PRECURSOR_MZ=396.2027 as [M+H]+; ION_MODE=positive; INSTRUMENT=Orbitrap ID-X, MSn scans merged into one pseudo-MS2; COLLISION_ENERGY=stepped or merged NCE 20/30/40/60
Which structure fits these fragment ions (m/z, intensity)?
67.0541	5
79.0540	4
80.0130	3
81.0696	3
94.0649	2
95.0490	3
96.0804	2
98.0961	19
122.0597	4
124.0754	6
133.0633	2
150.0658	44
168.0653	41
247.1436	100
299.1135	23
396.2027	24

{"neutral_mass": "395.1957", "candidate_formulas": "C17H30FNO8 (-0.3 ppm), C21H25N5O3 (-0.8 ppm), C15H26N9O2P (+1.8 ppm), C18H34FNO3S2 (-2.5 ppm), C19H30N3O4P (-5.0 ppm); 32 CHNOPSFCl formulas within 5 ppm", "formula": "C21H25N5O3", "groups": "amide; piperidine; imidazole", "smiles": "Cc1cn2nc(OCC3CCN(C(=O)c4noc5c4CCCC5)CC3)ccc2n1"}
